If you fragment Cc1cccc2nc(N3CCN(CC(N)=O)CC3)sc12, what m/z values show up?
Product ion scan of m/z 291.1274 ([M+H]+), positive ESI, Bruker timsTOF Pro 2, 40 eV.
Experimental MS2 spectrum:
DOMINANT (> 30 %): m/z 165.0492 [C8H9N2S+]; 191.0644 [C10H11N2S+]
INTERMEDIATE (5–30 %): m/z 80.0499 [C5H6N+]; 82.0658 [C5H8N+]; 150.0379 [C8H8NS+]; 164.0516; 177.0493 [C9H9N2S+]; 189.0493 [C10H9N2S+]; 193.0609; 203.0638 [C11H11N2S+]; 217.0806 [C12H13N2S+]; 246.1076 [C13H16N3S+]
MINOR (≤ 5 %): m/z 72.0454 [C3H6NO+]; 123.0266; 131.0734; 138.0372
CCS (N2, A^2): 166.4
